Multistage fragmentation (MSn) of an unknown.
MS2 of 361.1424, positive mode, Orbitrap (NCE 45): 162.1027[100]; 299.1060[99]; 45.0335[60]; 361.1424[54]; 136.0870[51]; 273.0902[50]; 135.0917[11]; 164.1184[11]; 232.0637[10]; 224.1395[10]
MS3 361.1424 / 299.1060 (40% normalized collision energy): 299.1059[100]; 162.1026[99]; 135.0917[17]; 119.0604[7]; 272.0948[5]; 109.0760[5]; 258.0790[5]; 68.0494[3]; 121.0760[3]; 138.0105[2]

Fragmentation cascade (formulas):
C18H22ClN4O2+, minus C2H6O2 gives C16H16ClN4+
1. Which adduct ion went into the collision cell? [M+H]+
2. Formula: C18H21ClN4O2
3. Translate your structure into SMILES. Cc1cc(NCCOCCO)n2nc(-c3ccc(Cl)cc3)c(C)c2n1
